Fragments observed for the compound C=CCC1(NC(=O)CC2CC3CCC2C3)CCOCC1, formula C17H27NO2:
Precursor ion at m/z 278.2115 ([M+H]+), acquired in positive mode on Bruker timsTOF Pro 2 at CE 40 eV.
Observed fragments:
large (30-100%)	95.0862 [C7H11+]; 154.1230 [C9H16NO+]
medium (5-30%)	81.0706 [C6H9+]; 109.1018 [C8H13+]; 79.0549 [C6H7+]; 93.0705 [C7H9+]; 119.0860 [C9H11+]; 137.0969 [C9H13O+]
CCS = 167.3
